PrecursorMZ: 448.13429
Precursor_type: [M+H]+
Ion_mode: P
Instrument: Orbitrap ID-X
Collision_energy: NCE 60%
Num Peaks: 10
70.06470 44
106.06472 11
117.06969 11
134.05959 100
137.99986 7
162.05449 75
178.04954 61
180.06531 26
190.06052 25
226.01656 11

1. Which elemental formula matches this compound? C21H22FN3O5S
2. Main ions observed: 162.05449 C9H8NO2+; 134.05959 C8H8NO+; 70.06470 C4H8N+
3. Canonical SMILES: Cc1ccc(NC(=O)C2CCCN2S(=O)(=O)c2cc3c(cc2C)NC(=O)CO3)cc1F
